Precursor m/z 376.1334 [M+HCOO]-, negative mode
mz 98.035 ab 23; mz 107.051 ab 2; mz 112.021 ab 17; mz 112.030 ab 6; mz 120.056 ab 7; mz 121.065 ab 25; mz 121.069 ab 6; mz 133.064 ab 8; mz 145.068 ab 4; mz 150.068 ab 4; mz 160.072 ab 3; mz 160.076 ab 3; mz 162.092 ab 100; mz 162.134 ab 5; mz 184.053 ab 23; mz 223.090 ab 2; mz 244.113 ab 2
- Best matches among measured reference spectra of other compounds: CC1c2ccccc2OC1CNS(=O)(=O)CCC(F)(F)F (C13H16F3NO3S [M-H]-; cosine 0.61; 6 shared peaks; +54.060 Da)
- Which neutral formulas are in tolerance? C17H21N3O2S (-0.8 ppm), C14H19F2N3O4 (+2.5 ppm), C11H27Cl2N5S (-3.7 ppm), C18H22NO3P (+4.4 ppm); 55 CHNOPSFCl formulas within 10 ppm
- Formula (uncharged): C17H21N3O2S
- Main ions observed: 162.092 C10H12NO-; 133.064 C9H9O-; 121.065 C8H9O-; 112.021 C5H6NS-
- Loss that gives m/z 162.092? C8H10N2O3S
- Give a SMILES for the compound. CCc1cnc(CNC(=O)NC2COc3c(C)cccc3C2)s1
- Instrument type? Bruker timsTOF Pro 2
- CE: 40 eV
- CCS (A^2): 199.4
